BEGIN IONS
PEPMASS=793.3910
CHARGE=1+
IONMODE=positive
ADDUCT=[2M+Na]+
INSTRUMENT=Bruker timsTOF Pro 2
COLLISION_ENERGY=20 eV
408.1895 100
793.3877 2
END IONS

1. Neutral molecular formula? C21H27N3O4
2. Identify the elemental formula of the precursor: C42H54N6NaO8+
